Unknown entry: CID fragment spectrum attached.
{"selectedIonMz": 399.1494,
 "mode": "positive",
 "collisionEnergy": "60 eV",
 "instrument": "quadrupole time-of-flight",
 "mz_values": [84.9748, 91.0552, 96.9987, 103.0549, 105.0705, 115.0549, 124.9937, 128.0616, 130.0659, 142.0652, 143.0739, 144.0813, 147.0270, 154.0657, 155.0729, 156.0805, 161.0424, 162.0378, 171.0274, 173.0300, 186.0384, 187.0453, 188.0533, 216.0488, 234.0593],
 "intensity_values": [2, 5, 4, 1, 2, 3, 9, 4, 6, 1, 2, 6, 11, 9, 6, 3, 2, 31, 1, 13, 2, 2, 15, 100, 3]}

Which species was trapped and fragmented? [M+H]+
Mass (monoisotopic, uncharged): 398.1413
Write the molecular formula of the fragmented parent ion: C20H23N4O3S+
Characteristic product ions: 91.0552 = benzyl/tropylium
Composition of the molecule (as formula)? C20H22N4O3S
What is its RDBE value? 12
Title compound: (3R,5R)-5-(5-ethyl-1,3,4-oxadiazol-2-yl)-1-[2-(2-phenylethyl)-1,3-thiazole-4-carbonyl]pyrrolidin-3-ol
Molecular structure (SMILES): CCc1nnc(C2CC(O)CN2C(=O)c2csc(CCc3ccccc3)n2)o1
